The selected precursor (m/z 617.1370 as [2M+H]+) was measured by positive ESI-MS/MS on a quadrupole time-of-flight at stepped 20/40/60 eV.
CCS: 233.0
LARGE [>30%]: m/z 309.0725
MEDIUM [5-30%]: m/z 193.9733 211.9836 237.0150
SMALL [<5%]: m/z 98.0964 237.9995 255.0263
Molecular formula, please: C14H16N2O2S2. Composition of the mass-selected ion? C28H33N4O4S4+. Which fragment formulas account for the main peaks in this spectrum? 309.0725 C14H17N2O2S2+; 237.0150 C10H9N2OS2+; 193.9733 C8H4NOS2+. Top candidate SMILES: CCC1CN(C(=O)c2csc(-c3cccs3)n2)CCO1.
